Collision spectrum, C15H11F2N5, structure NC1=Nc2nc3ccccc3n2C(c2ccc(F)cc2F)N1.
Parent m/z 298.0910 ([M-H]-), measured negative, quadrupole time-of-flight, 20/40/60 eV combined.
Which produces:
Mass, height (%), assignment
157.0518, 100, C8H5N4-
132.0569, 98, 
278.0850, 66, C15H9FN5-
236.0631, 42, C14H7FN3-
251.0740, 13, 
298.0909, 13, C15H10F2N5-
184.0629, 11, C9H6N5-
135.0361, 7, 
142.0416, 7, C8H4N3-
156.0441, 5, C8H4N4-
93.0145, 5, C6H2F-
216.0556, 5, C14H6N3-
113.0210, 3, C6H3F2-
Collision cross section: 163.6
